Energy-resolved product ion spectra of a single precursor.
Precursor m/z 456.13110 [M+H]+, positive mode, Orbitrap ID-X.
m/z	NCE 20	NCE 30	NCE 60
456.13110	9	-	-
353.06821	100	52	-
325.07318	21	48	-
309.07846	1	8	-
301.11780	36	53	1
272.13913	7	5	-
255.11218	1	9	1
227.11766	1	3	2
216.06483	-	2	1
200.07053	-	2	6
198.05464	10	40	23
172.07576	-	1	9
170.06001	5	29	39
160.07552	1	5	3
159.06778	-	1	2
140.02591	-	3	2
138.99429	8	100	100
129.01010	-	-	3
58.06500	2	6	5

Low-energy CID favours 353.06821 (C19H14ClN2O3+), whereas high-energy CID favours 138.99429 (C7H4ClO+).
Fragments	353.06821 C19H14ClN2O3+; 325.07318 C18H14ClN2O2+; 301.11780 C16H17N2O4+; 198.05464 C12H8NO2+; 170.06001 C11H8NO+; 138.99429 C7H4ClO+
Formula	C23H22ClN3O5
Smiles	CCC(NC(=O)C(Cc1cc(=O)[nH]c2ccccc12)NC(=O)c1ccc(Cl)cc1)C(=O)O
